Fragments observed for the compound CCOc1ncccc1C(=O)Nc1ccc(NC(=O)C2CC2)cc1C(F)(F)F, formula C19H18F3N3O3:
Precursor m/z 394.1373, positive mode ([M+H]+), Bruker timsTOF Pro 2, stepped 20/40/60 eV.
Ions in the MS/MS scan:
质荷比        相对强度
94.0292    0.17
122.0240   1.00
150.0555   0.50
326.0940   0.21
348.0968   0.24
366.1065   0.15
374.1324   0.14
394.1376   0.28
CCS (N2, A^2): 190.3
